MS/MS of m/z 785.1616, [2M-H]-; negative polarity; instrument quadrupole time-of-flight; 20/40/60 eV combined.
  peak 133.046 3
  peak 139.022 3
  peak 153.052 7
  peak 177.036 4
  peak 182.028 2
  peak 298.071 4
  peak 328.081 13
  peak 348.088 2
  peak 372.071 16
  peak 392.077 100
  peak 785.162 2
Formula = C19H17F2NO4S
Fragments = 372.071 C19H15FNO4S-; 298.071 C17H13FNOS-; 177.036 C10H6FO2-; 153.052 C9H7F2-; 133.046 C9H6F-
Smiles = O=C(O)C1CN(C(=O)c2cc3c(s2)CCOC3)CC1c1ccc(F)cc1F
